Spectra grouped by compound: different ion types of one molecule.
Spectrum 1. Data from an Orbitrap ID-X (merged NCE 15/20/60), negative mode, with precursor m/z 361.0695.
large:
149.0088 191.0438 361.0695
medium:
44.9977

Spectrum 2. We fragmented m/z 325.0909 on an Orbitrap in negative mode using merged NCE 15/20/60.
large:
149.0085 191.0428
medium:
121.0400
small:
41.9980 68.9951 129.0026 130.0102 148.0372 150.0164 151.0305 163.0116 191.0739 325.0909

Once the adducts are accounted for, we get 326.1001 from 361.0695 as [M+Cl]-, 326.0982 from 325.0909 as [M-H]-.
1. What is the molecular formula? C14H13F3N4O2
2. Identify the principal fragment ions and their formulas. from the [M+Cl]- precursor, 191.0438 C7H6F3N2O-
3. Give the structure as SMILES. CC(C(=O)NCc1ccncc1)n1nc(C(F)(F)F)ccc1=O
